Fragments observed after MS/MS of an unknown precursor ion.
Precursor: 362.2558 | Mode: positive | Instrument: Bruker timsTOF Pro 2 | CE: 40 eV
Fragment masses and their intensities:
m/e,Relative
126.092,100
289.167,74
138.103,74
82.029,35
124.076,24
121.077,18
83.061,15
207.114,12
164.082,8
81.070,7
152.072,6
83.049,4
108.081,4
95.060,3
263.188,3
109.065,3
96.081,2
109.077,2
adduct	[M+H]+
formula	C19H31N5O2
smiles	Cc1cnn(C2CN(C(=O)CC3CCCN(C(=O)NCC(C)C)C3)C2)c1
